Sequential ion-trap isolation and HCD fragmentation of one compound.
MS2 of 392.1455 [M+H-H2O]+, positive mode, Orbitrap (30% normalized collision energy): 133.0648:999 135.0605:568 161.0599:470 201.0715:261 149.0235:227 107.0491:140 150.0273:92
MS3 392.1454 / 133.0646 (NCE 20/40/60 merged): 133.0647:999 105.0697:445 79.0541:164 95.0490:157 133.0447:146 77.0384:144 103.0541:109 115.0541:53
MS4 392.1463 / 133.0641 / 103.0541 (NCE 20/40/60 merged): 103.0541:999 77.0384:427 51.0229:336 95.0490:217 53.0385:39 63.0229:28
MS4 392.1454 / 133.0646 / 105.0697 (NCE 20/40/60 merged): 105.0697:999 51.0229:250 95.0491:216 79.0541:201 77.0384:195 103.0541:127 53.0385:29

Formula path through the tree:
C24H20F2NO2+, minus C15H11F2NO gives C9H9O+, minus CH2O gives C8H7+
C24H20F2NO2+, minus C15H11F2NO gives C9H9O+, minus CO gives C8H9+
FORMULA: C24H21F2NO3
NAME: Ezetimibe
SMILES: O=C1C(CCC(O)c2ccc(F)cc2)C(c2ccc(O)cc2)N1c1ccc(F)cc1
